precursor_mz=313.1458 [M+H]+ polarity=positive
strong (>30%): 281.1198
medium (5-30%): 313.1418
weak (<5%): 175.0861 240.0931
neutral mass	312.1386
candidate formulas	C17H17FN4O (-0.4 ppm), C19H21ClN2 (-2.6 ppm), C12H17F5N4 (+3.8 ppm); 18 CHNOPSFCl formulas within 5 ppm
formula	C17H17FN4O
groups	methoxy, benzene ring, pyridine, pyrimidine, aryl fluoride
smiles	COC(C)(CNc1ncnc2ncccc12)c1ccccc1F
instrument	Orbitrap ID-X
collision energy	NCE 20
